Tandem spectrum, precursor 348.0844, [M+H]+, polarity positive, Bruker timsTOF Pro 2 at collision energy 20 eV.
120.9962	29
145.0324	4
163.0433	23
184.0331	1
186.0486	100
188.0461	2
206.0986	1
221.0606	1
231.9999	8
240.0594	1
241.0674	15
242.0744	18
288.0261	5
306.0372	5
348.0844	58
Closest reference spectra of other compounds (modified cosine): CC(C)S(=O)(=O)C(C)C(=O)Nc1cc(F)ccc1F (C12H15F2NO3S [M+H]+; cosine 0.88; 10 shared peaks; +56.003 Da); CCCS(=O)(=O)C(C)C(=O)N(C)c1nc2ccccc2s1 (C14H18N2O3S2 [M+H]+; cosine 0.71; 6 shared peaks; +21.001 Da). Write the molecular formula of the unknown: C15H19ClFNO3S. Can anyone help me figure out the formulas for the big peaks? 306.0372 C12H14ClFNO3S+; 288.0261 C12H12ClFNO2S+; 242.0744 C12H14ClFNO+; 231.9999 C9H8ClFNOS+; 186.0486 C9H10ClFN+; 163.0433 C6H11O3S+; 120.9962 C3H5O3S+. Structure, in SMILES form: CC(C)S(=O)(=O)C(C)C(=O)N1CCCc2cc(Cl)cc(F)c21.
